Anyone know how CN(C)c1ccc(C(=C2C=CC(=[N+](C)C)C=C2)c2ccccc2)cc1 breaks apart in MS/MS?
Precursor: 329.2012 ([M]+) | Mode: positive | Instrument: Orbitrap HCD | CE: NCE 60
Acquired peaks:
mz 134.0966 intens 5 C9H12N+
mz 165.0702 intens 11 C13H9+
mz 193.0890 intens 8 C14H11N+
mz 207.1047 intens 3 C15H13N+
mz 208.1125 intens 73 C15H14N+
mz 235.1237 intens 5 C16H15N2+
mz 236.1313 intens 5 C16H16N2+
mz 237.1392 intens 8 C16H17N2+
mz 241.1017 intens 10 C19H13+
mz 251.1548 intens 9 C17H19N2+
mz 270.1283 intens 4 C20H16N+
mz 284.1440 intens 11 C21H18N+
mz 285.1520 intens 11 C21H19N+
mz 313.1704 intens 100 C22H21N2+
mz 314.1782 intens 5 C22H22N2+
mz 329.2018 intens 36 C23H25N2+
